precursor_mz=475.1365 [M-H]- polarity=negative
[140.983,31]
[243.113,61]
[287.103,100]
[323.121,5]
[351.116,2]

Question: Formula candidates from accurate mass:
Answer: C23H28N2O5S2 (-0.4 ppm), C17H29N6O4PS2 (+1.8 ppm), C16H33N2O8PS2 (+4.6 ppm); 184 CHNOPSFCl formulas within 5 ppm
Question: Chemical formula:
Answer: C23H28N2O5S2
Question: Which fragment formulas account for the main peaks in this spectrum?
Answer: 323.121 C19H19N2OS-, 287.103 C15H15N2O4-, 243.113 C14H15N2O2-
Question: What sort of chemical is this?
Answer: Carboxylic acids and derivatives / Amino acids, peptides, and analogues
Question: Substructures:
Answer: carboxylic acid, ester, lactam, secondary amine, thioether, benzene ring, thiophene
Question: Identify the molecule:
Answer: Temocapril
Question: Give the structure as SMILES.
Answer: CCOC(=O)C(CCc1ccccc1)NC1CSC(c2cccs2)CN(CC(=O)O)C1=O
Question: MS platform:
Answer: Orbitrap ID-X
Question: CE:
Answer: 20% (normalized)
